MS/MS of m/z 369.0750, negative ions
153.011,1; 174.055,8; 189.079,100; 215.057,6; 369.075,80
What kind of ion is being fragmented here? [M-H]-. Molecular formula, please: C18H15ClN4O3. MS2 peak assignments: 215.057 C10H7N4O2-; 189.079 C9H9N4O-. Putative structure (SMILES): COc1ccccc1-c1nnc(NC(=O)C2Cc3cc(Cl)ccc3O2)[nH]1. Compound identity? 5-chloro-N-[5-(2-methoxyphenyl)-4H-1,2,4-triazol-3-yl]-2,3-dihydro-1-benzofuran-2-carboxamide. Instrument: Bruker timsTOF Pro 2. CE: 20 eV. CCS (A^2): 194.1.
